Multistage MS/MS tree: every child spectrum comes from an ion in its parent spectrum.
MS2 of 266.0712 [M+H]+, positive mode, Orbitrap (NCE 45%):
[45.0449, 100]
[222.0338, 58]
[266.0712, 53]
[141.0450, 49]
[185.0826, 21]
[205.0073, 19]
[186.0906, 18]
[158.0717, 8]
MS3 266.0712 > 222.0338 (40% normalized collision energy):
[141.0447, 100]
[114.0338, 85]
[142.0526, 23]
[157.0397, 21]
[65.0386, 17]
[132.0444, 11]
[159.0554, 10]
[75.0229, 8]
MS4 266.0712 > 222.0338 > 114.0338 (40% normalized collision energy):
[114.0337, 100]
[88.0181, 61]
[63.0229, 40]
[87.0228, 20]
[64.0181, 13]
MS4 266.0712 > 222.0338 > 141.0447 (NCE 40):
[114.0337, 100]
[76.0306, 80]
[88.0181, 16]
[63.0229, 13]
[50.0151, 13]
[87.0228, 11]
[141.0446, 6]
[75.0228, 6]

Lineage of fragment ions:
C10H12N5O2S+ -(CH4N2)-> C9H8N3O2S+
FORMULA	C10H11N5O2S
SMILES	Nc1cc(Nc2ccc(S(N)(=O)=O)cc2)ncn1
NAME	4-[(6-AMINO-4-PYRIMIDINYL)AMINO]BENZENESULFONAMIDE
